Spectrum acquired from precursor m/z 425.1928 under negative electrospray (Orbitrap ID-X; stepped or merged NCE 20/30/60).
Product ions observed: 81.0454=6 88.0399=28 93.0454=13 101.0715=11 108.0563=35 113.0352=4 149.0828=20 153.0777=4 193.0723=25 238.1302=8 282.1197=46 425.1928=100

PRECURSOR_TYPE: [M-H]-
Assigned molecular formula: C21H26N6O4
Resolved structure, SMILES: Cc1[nH]c2ccccc2c1CC(NC(=O)C(N)Cc1cnc[nH]1)C(=O)NC(C)C(=O)O
Which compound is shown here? His-[D-2-ME-Trp]-Ala
